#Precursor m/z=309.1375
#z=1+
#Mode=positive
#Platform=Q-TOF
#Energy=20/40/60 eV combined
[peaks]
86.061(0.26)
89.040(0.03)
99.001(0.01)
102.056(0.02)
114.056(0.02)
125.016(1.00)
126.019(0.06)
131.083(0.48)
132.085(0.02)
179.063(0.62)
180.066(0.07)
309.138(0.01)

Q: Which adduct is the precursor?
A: [M+H]+
Q: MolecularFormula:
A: C16H21ClN2O2
Q: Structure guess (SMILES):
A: O=C(NC1(c2ccc(Cl)cc2)CCCC1)C1CNCCO1
